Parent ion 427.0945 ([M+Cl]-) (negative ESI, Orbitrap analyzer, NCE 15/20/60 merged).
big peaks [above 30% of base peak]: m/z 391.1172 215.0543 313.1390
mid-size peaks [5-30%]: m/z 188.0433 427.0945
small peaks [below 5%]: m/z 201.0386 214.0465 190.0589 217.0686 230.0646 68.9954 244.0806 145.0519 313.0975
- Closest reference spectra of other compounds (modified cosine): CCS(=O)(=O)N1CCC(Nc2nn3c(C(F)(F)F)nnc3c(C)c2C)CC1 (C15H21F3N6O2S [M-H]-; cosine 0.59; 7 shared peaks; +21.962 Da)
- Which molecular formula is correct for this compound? C14H19F3N6O2S
- Detected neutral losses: ClH (hydrogen chloride) to 391.1172
- Substructures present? sulfonamide, pyrrolidine, trifluoromethyl
- Identify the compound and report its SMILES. Cc1c(NCC2CCCN2S(C)(=O)=O)nn2c(C(F)(F)F)nnc2c1C
